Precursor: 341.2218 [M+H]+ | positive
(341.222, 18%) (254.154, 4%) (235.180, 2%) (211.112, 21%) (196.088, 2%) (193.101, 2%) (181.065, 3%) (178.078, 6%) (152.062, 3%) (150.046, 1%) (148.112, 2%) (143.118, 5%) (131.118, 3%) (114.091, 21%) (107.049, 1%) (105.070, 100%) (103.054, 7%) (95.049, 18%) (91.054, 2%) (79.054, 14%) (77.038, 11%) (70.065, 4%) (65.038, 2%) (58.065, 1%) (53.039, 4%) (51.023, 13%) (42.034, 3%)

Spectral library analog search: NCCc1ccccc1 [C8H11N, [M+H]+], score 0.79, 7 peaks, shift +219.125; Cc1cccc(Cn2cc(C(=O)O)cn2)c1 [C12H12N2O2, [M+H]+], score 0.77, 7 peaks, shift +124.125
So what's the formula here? C21H28N2O2
Annotate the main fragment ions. 211.112 C15H15O+, 114.091 C6H12NO+, 105.070 C8H9+
Substructure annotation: secondary amine; tertiary amine; benzene ring; morpholine
Top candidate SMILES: Cc1ccc(COc2ccccc2CNCCN2CCOCC2)cc1
Instrument: Orbitrap ID-X, MSn scans merged into one pseudo-MS2
Energy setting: merged NCE 20/30/40/60
